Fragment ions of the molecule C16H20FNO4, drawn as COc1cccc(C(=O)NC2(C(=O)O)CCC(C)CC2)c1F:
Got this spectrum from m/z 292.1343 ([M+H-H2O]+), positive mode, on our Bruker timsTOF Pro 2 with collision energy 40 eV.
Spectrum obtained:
ABUNDANT, above 30% of base peak: m/z 95.0285 [C6H4F+], 125.0400 [C7H6FO+]
LESS ABUNDANT, 5-30%: m/z 178.1055
